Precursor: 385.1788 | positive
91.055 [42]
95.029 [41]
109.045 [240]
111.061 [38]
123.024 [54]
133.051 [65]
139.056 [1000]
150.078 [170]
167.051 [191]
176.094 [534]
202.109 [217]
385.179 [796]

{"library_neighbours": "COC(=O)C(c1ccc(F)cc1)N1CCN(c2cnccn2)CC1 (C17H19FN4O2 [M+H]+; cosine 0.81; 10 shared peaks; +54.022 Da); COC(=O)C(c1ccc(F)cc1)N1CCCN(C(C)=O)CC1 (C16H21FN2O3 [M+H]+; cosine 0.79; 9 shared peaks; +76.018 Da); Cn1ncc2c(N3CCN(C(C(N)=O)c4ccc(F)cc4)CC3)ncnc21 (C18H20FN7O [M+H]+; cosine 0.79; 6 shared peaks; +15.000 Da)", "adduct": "[M+H]+", "formula": "C19H21FN6O2", "groups": "ester; methoxy; tertiary amine; benzene ring; piperazine; pyrazole; pyrimidine", "smiles": "c12cnn(C)c1ncnc2N1CCN(C(C(=O)OC)c2ccc(F)cc2)CC1", "instrument": "Bruker timsTOF Pro 2", "collision_energy": "stepped 20/40/60 eV", "ccs": "194.3"}
